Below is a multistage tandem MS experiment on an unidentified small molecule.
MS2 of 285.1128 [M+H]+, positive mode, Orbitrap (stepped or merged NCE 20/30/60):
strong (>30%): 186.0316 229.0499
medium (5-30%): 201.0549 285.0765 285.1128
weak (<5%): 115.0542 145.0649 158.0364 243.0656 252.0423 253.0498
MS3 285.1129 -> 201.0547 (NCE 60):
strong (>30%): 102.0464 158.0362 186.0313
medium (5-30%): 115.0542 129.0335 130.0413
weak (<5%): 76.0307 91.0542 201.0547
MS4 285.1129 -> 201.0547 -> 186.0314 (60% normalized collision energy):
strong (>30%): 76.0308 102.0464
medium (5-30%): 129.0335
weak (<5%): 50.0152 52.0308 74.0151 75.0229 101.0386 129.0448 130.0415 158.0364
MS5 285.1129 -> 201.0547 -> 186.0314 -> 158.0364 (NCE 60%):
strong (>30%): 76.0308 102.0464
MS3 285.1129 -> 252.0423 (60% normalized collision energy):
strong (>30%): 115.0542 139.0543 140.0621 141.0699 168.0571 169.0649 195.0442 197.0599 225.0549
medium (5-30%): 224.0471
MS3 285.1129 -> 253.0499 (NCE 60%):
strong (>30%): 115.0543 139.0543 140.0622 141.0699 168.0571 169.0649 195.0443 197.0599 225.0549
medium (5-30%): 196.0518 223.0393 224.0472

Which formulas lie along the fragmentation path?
C17H17O4+ -(C5H8O)-> C12H9O3+ -(CH3)-> C11H6O3+ -(CO)-> C10H6O2+
C17H17O4+ -(C2H9)-> C15H8O4+
C17H17O4+ -(C2H8)-> C15H9O4+
State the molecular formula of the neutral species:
C17H16O4
What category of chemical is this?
Coumarins and derivatives / Furanocoumarins
Inferred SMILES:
O=c1ccc2c(OC)c3ccoc3c(CC=C(C)C)c2o1
Identify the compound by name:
Swietenocoumarin B
Literature-reported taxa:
Dorstenia gigas, Chloroxylon faho
